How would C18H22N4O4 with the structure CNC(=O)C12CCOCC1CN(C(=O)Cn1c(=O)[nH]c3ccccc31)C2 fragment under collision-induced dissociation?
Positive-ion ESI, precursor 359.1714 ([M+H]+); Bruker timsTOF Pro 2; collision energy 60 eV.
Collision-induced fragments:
strong (>30%): 119.061 [C7H7N2+] 147.056 [C8H7N2O+]
medium (5-30%): 92.050 [C6H6N+] 126.092 [C7H12NO+]
weak (<5%): 82.066 [C5H8N+] 97.065 [C6H9O+] 154.087 [C8H12NO2+]
